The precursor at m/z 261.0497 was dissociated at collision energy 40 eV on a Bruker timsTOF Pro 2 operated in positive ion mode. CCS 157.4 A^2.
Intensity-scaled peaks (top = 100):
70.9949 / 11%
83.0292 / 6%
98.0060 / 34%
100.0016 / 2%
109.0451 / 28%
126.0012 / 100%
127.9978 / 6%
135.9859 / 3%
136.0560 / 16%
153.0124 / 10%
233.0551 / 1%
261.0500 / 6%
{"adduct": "[M+H]+", "formula": "C13H9FN2OS", "smiles": "Cc1cc(Oc2ncnc3ccsc23)ccc1F", "name": "4-(4-fluoro-3-methylphenoxy)thieno[3,2-d]pyrimidine"}
